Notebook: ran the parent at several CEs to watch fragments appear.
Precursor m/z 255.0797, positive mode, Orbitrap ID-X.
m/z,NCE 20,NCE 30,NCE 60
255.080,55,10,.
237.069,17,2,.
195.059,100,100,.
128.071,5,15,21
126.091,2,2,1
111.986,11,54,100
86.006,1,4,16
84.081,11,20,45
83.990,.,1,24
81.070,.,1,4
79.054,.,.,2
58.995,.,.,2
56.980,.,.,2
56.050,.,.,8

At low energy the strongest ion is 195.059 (C9H11N2OS+), but at high energy 111.986 (C4H2NOS+) outgrows it.
ADDUCT: [M+H]+
FRAGMENTS: 237.069 C11H13N2O2S+, 195.059 C9H11N2OS+, 128.071 C6H10NO2+, 111.986 C4H2NOS+, 86.006 C3H4NS+, 84.081 C5H10N+, 83.990 C3H2NS+
FORMULA: C11H14N2O3S
SMILES: O=C(O)CC1CCCCN1C(=O)c1cncs1
